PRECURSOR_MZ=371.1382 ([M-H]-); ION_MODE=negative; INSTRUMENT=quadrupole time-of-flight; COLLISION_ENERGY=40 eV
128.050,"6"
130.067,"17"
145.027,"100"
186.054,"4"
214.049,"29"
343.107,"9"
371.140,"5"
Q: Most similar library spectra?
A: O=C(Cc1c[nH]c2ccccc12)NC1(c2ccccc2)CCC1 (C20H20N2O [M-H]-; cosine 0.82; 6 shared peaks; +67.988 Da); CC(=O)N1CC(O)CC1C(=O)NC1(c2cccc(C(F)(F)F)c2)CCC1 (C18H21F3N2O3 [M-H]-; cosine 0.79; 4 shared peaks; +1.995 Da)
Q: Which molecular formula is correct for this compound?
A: C21H19F3N2O
Q: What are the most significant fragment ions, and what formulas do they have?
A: 343.107 C19H14F3N2O-, 214.049 C10H7F3NO-, 145.027 C7H4F3-, 130.067 C9H8N-, 128.050 C9H6N-
Q: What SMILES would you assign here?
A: c1ccc2c(CC(=O)NC3(c4cccc(C(F)(F)F)c4)CCC3)c[nH]c2c1
